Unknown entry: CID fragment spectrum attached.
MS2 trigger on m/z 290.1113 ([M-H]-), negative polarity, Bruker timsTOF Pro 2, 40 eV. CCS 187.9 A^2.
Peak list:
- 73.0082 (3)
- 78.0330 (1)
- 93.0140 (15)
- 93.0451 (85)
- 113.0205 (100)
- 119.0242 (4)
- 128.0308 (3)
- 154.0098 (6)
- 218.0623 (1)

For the [M-H]- case the neutral comes to 290.1113 + 1.0073 = 291.1186 Da.
Within 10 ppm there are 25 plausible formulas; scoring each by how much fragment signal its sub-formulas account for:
C15H15F2N3O +0.9 ppm, 100%
C12H16F3N3O2 -3.0 ppm, 99%
C13H20F2NO2P -4.8 ppm, 99%
C11H22N3O2PS +5.3 ppm, 100%
C8H12F3N9 +6.2 ppm, 100%
Fragment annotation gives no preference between C15H15F2N3O and C8H12F3N9; C15H15F2N3O is the formula (+0.9 ppm, RDBE 9).
Peak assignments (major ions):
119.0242 C6H3N2O-, loss of C9H11F2N
113.0205 C6H3F2-, loss of C9H11N3O
93.0451 C5H5N2-, loss of C10H9F2NO
93.0140 C6H2F-, loss of C9H12FN3O
Cleaved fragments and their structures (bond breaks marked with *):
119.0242 *C(=O)Nc1ccncc1
113.0205 *c1ccc(F)c(F)c1
93.0451 *Nc1ccncc1
It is 1-[1-(3,4-difluorophenyl)ethyl]-1-methyl-3-(pyridin-4-yl)urea, C15H15F2N3O; SMILES string CC(c1ccc(F)c(F)c1)N(C)C(=O)Nc1ccncc1.
